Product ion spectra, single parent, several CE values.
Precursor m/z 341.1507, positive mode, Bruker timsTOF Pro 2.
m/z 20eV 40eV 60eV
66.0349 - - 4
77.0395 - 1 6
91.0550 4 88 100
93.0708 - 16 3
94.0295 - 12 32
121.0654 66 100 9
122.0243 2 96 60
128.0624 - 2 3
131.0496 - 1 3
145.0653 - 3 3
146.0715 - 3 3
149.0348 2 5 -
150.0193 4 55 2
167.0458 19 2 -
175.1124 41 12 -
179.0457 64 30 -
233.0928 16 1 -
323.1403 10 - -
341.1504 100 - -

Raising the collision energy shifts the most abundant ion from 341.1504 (C19H21N2O4+) to 91.0550 (C7H7+).
adduct: [M+H]+
fragments: 233.0928 C12H13N2O3+, 179.0457 C8H7N2O3+, 175.1124 C12H15O+, 167.0458 C7H7N2O3+, 150.0193 C7H4NO3+, 122.0243 C6H4NO2+, 121.0654 C8H9O+, 94.0295 C5H4NO+
formula: C19H20N2O4
smiles: COc1ccccc1CC1CCCN1C(=O)c1cccc(C(=O)O)n1
